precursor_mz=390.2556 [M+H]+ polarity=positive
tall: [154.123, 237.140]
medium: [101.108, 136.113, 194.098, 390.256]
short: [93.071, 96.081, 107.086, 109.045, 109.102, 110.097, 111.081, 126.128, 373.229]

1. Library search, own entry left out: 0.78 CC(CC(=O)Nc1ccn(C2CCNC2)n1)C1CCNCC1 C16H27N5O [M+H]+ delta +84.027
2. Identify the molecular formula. C22H32FN3O2
3. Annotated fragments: 237.140 C13H18FN2O+, 194.098 C11H13FNO+, 154.123 C9H16NO+, 136.113 C9H14N+, 110.097 C7H12N+, 109.102 C8H13+, 107.086 C8H11+, 101.108 C5H13N2+
4. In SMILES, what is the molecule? c1(F)cccc(CC(=O)N2CCCN(C(=O)CC(C)C3CCNCC3)CC2)c1
5. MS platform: Bruker timsTOF Pro 2
6. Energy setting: 40 eV
7. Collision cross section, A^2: 186.3
